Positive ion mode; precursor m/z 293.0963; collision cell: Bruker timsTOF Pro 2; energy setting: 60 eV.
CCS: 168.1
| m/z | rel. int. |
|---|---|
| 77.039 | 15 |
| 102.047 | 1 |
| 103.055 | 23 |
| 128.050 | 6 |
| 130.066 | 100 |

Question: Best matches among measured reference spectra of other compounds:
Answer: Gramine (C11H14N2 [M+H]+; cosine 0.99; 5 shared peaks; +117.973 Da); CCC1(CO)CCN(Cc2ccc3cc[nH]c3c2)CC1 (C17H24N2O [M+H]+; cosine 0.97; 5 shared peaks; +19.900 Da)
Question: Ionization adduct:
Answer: [M+H]+
Question: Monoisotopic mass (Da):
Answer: 292.0882
Question: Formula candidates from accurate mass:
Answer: C14H13F5O (+1.3 ppm), C14H16N2O3S (+2.9 ppm), C7H19ClFN4O3P (+7.8 ppm), C11H20N2O3S2 (-8.6 ppm); 47 CHNOPSFCl formulas within 10 ppm
Question: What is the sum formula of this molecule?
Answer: C14H16N2O3S
Question: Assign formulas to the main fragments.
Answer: 130.066 C9H8N+; 128.050 C9H6N+; 77.039 C6H5+
Question: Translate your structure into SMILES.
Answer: O=C(Cc1c[nH]c2ccccc12)N1CCS(=O)(=O)CC1
Question: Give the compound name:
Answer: 4-[2-(1H-indol-3-yl)acetyl]-1lambda6-thiomorpholine-1,1-dione
